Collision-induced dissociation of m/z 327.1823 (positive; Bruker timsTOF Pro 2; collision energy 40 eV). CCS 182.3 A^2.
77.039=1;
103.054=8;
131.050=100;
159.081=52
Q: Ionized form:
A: [M+H]+
Q: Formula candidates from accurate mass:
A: C18H22N4O2 (+2.3 ppm), C13H28FN2O4P (-6.3 ppm), C15H28F2O3S (+7.1 ppm); 33 CHNOPSFCl formulas within 10 ppm
Q: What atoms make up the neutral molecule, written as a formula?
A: C18H22N4O2
Q: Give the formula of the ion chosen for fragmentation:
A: C18H23N4O2+
Q: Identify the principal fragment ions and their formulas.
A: 159.081 C11H11O+, 131.050 C9H7O+, 103.054 C8H7+
Q: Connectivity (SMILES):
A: Cn1ncnc1C1COCCN1C(=O)c1ccc(C2CCC2)cc1
